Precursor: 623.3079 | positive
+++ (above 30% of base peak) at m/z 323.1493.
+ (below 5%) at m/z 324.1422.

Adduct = [2M+Na]+
Neutral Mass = 300.1586
Formula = C16H20N4O2
Instrument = Bruker timsTOF Pro 2
Collision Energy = 20 eV
Ccs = 253.1
